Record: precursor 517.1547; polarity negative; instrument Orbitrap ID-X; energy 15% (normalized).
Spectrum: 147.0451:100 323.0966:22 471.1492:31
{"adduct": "[M+HCOO]-", "formula": "C21H28O12", "groups": "ester, alcohol, glycoside, benzene ring", "smiles": "O=C(C=Cc1ccccc1)OC1C(CO)OC(CO)(OC2OC(CO)C(O)C(O)C2O)C1O"}
